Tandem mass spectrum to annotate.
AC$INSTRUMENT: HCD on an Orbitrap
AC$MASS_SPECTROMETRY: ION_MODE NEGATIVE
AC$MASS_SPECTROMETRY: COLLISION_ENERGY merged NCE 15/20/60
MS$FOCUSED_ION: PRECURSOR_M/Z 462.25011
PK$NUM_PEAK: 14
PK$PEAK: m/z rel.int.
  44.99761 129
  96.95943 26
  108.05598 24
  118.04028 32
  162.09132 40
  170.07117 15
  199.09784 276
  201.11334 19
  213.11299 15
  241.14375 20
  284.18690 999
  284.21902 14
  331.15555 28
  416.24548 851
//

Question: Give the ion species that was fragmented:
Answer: [M+HCOO]-
Question: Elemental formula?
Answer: C25H31N5O
Question: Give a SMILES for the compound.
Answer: N(C1=Nc2ncccc2NC12CCCN(C(=O)CCc1ccccc1)C2)C1CCCC1
